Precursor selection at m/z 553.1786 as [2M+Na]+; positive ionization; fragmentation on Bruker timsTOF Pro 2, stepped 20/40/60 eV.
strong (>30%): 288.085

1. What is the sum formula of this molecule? C13H15NO5
2. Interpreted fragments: 288.085 C13H15NNaO5+
